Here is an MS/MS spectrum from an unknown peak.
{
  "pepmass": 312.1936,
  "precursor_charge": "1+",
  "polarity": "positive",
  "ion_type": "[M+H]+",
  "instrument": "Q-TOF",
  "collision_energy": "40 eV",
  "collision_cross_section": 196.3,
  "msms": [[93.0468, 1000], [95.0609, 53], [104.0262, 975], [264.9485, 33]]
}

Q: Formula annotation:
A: C16H21N7
Q: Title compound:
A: 5-({[(2R,3S)-1-methyl-2-(1-methyl-1H-pyrazol-5-yl)piperidin-3-yl]methyl}amino)pyrazine-2-carbonitrile
Q: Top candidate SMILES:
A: CN1CCCC(CNc2cnc(C#N)cn2)C1c1ccnn1C
